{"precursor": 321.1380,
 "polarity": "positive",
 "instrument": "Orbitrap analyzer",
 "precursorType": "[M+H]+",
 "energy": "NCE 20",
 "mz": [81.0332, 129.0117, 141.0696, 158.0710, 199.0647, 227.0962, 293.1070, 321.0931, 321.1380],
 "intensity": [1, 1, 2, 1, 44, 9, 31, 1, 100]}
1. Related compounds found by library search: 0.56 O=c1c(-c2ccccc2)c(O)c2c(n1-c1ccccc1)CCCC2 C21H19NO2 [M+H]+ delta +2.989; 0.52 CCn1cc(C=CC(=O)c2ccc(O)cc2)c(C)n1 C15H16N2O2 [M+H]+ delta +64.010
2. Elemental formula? C15H20N4O2S
3. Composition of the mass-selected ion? C15H21N4O2S+
4. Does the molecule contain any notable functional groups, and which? thioether, benzene ring
5. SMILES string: CCOc1nc(SCCOc2ccccc2)nc(N(C)C)n1
